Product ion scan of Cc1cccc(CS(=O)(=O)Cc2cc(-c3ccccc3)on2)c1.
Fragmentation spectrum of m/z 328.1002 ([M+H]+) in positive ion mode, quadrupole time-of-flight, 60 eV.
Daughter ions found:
244.1113 4
157.0887 4
143.0730 4
115.0548 3
105.0704 100
105.0341 5
103.0546 24
91.0547 5
79.0543 33
77.0387 39
Collision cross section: 171.8
